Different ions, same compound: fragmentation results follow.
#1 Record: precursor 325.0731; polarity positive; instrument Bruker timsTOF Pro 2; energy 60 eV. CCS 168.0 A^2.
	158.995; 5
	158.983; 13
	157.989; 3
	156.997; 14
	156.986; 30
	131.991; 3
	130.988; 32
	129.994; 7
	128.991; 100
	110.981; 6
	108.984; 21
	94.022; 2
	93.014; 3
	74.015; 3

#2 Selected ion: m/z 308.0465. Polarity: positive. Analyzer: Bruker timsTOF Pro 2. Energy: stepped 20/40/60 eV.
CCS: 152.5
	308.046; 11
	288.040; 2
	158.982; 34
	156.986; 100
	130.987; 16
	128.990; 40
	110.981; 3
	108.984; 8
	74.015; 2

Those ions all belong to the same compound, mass 324.0658 from 325.0731 as [M+H]+, 324.0658 from 308.0465 as [M+H-NH3]+.
FORMULA	C13H13ClF4N2O
FRAGMENTS	from the [M+H]+ precursor, 156.986 C7H3ClFO+, 128.991 C6H3ClF+, 108.984 C6H2Cl+, 93.014 C6H2F+, 74.015 C6H2+
SMILES	NC1CCC(C(F)(F)F)N(C(=O)c2cccc(F)c2Cl)C1
